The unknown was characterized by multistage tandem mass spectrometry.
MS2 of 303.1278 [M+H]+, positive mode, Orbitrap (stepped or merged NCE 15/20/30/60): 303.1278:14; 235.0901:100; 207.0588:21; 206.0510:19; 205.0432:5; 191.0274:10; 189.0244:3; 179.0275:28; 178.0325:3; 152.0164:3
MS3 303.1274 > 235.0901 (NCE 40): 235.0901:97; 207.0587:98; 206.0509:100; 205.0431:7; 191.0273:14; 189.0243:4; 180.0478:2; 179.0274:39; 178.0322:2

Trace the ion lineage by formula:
C15H19N4OS+ -(C3H4N2)-> C12H15N2OS+
Predicted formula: C15H18N4OS
Write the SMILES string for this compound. CCOc1cccc2sc(NCCCn3ccnc3)nc12
